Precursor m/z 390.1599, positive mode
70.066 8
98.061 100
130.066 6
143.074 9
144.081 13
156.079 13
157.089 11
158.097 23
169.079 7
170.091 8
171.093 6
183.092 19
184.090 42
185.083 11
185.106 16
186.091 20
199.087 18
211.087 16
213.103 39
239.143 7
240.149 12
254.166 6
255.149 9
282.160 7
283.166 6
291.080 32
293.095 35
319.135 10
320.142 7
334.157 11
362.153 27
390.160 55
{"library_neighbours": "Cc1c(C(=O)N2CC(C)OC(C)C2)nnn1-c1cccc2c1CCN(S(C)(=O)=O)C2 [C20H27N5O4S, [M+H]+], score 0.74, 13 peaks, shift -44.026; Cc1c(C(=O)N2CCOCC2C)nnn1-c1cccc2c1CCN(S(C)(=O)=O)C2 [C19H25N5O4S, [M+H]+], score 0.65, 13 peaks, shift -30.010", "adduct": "[M+H]+", "candidate_formulas": "C16H17F2N9O (+0.5 ppm), C18H23N5O3S (+1.2 ppm), C16H28ClF3NO2P (+7.2 ppm), C13H21F2N9OS (-8.1 ppm); 104 CHNOPSFCl formulas within 10 ppm", "formula": "C18H23N5O3S", "smiles": "C1CCCN1C(=O)c1nnn(-c2cccc3c2CCN(S(C)(=O)=O)C3)c1C", "instrument": "Bruker timsTOF Pro 2", "collision_energy": "20/40/60 eV combined", "ccs": "191.9"}
